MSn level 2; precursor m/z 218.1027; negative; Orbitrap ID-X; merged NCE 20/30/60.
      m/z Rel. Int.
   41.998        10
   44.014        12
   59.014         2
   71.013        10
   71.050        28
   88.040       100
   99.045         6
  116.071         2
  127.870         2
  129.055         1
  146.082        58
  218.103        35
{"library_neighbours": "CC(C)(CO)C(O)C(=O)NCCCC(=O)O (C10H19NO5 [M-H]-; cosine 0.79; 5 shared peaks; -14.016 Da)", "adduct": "[M-H]-", "neutral_mass": "219.1107", "candidate_formulas": "C10H18FNOS (+3.0 ppm), C9H17NO5 (-3.2 ppm), C5H13F4N5 (-3.3 ppm)", "formula": "C9H17NO5", "fragments": "146.082 C6H12NO3-, 88.040 C3H6NO2-, 71.050 C4H7O-, 44.014 CH2NO-, 41.998 CNO-", "np_class": "Amino acids and Peptides > Small peptides > Dipeptides", "groups": "carboxylic acid, amide, alcohol", "smiles": "CC(C)(CO)C(O)C(=O)NCCC(=O)O", "name": "pantothenic acid"}
